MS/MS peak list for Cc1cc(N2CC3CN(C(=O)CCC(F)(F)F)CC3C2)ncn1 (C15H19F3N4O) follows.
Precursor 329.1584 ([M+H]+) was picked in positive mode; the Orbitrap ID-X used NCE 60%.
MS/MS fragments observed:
s (>30%): 44.0494 [C2H6N+]	95.0602 [C5H7N2+]	205.1446 [C11H17N4+]	329.1580 [C15H20F3N4O+] | m (5-30%): 77.0195 [C3H3F2+]	96.0806 [C6H10N+]	110.0712 [C5H8N3+]	122.0711 [C6H8N3+]	125.0207 [C4H4F3O+]	136.0868 [C7H10N3+]	152.0679 [C6H9F3N+]	160.0868 [C9H10N3+]	162.1024 [C9H12N3+]	174.1026 [C10H12N3+]	190.1224	203.1289 [C11H15N4+]
